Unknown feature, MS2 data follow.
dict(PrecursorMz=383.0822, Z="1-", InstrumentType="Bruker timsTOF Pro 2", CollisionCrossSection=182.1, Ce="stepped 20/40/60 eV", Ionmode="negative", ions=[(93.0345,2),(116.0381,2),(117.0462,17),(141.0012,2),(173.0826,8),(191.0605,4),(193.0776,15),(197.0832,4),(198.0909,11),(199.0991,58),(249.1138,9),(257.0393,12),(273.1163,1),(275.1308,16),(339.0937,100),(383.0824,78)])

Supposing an [M-H]- ion, M works out to 383.0822 + 1.0073 = 384.0895 Da.
Within 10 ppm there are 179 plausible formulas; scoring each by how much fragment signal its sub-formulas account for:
C18H16N4O4S +0.7 ppm, 100%
C11H22ClN6O3PS -1.4 ppm, 100%
C17H18ClFN2O5 +1.7 ppm, 94%
C12H22Cl2N6O2S -1.9 ppm, 100%
C15H17FN4O5S -2.3 ppm, 100%
Parsimony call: C18H16N4O4S (+0.7 ppm, RDBE 13) beats C12H22Cl2N6O2S, which covers the fragments equally but needs more heteroatom kinds.
Annotated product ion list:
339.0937 C17H15N4O2S-, loss of carbon dioxide (CO2)
199.0991 C11H11N4-, loss of C7H4O4S
197.0832 C11H9N4-, loss of C7H6O4S
173.0826 C9H9N4-, loss of C9H6O4S
The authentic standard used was 3-[(3-{5H,6H,7H-pyrrolo[2,1-c][1,2,4]triazol-3-yl}phenyl)sulfamoyl]benzoic acid, C18H16N4O4S, SMILES c1(S(=O)(=O)Nc2cccc(-c3nnc4n3CCC4)c2)cccc(C(=O)O)c1.
